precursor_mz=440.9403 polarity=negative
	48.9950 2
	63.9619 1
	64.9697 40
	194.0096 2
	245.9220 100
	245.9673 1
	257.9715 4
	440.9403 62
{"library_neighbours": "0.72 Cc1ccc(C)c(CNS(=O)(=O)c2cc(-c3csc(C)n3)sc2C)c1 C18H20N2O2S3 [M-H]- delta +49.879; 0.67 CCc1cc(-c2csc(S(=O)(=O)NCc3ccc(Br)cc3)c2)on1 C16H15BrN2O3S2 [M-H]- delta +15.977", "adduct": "[M-H]-", "formula": "C16H15BrN2O2S3", "rdbe": "10", "smiles": "Cc1nc(-c2cc(S(=O)(=O)NCc3ccc(Br)cc3)c(C)s2)cs1", "name": "N-[(4-bromophenyl)methyl]-2-methyl-5-(2-methyl-1,3-thiazol-4-yl)thiophene-3-sulfonamide", "instrument": "Orbitrap ID-X", "collision_energy": "20% (normalized)"}
